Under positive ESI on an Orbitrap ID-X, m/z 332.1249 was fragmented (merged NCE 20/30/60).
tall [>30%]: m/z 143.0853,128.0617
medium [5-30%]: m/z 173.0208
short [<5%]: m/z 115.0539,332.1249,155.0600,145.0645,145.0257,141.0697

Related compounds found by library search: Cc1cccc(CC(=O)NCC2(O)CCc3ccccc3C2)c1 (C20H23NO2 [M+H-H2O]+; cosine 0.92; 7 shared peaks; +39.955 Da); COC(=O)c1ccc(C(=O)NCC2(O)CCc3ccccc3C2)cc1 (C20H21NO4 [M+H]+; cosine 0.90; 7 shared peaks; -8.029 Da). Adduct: [M+H-H2O]+. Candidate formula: C19H18F3NO2. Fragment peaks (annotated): 173.0208 C8H4F3O+, 143.0853 C11H11+, 128.0617 C10H8+, 115.0539 C9H7+. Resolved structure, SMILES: O=C(NCC1(O)CCc2ccccc2C1)c1ccccc1C(F)(F)F.
